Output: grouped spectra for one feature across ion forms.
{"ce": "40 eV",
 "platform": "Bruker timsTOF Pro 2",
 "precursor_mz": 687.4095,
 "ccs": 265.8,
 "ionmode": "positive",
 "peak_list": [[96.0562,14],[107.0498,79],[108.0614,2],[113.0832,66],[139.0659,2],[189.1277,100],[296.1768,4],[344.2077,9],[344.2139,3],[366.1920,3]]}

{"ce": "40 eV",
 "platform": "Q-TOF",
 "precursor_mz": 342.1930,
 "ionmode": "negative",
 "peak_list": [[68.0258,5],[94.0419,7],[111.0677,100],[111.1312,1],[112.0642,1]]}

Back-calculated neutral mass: 343.2011 from 687.4095 as [2M+H]+; 343.2003 from 342.1930 as [M-H]-.
Formula	C18H25N5O2
Fragments	from the [2M+H]+ precursor, 344.2077 C18H26N5O2+; 189.1277 C13H17O+; 113.0832 C4H9N4+; 107.0498 C7H7O+; 96.0562 C4H6N3+
Name	1-{[4-(cyclohexyloxy)phenyl]methyl}-3-[1-(1H-1,2,4-triazol-3-yl)ethyl]urea
Smiles	CC(NC(=O)NCc1ccc(OC2CCCCC2)cc1)c1nc[nH]n1
